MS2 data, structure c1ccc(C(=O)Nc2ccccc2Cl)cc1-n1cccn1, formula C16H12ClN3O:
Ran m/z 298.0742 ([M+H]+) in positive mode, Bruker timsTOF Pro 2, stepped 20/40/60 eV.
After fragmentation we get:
89.0390 15 C7H5+
116.0502 52
117.0476 20
142.0532 18 C9H6N2+
143.0613 89
145.0765 13 C9H9N2+
171.0561 72 C10H7N2O+
298.0747 100 C16H13ClN3O+
